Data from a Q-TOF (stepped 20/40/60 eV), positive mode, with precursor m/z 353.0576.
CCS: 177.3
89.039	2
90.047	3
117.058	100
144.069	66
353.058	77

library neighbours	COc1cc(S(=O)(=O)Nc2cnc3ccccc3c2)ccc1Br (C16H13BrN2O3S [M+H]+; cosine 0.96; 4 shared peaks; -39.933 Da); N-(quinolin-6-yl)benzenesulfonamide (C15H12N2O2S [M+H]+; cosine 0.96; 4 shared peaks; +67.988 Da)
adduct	[M+H]+
candidate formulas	C12H14ClF5O4 (+0.7 ppm), C11H7ClF2N10 (-2.4 ppm), C16H11F3N2O2S (+2.8 ppm), C14H19F2O2PS2 (-8.2 ppm), C16H8F4N2O3 (+9.1 ppm); 148 CHNOPSFCl formulas within 10 ppm
formula	C16H11F3N2O2S
precursor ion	C16H12F3N2O2S+
smiles	O=S(=O)(Nc1ccc2ncccc2c1)c1cccc(C(F)(F)F)c1
name	N-(quinolin-6-yl)-3-(trifluoromethyl)benzene-1-sulfonamide
